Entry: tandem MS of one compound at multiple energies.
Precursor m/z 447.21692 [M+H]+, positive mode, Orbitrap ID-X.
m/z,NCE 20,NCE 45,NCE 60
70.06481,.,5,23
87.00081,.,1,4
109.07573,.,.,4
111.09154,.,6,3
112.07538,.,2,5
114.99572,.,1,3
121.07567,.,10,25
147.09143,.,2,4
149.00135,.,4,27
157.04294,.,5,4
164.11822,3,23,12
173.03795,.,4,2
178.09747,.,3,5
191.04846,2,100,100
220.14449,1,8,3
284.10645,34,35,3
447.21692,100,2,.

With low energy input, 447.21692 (C21H31N6O3S+) is the prominent product ion; with high energy input, 191.04846 (C6H11N2O3S+) is.
Q: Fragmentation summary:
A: 284.10645 C12H18N3O3S+; 191.04846 C6H11N2O3S+; 164.11822 C9H14N3+; 121.07567 C7H9N2+; 70.06481 C4H8N+
Q: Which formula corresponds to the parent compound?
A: C21H30N6O3S
Q: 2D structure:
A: CC(C)n1cnc(S(=O)(=O)N2CCCC(C(=O)N3CCN(c4ccccn4)CC3)C2)c1
Q: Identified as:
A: 1-(1-{[1-(PROPAN-2-YL)-1H-IMIDAZOL-4-YL]SULFONYL}PIPERIDINE-3-CARBONYL)-4-(PYRIDIN-2-YL)PIPERAZINE
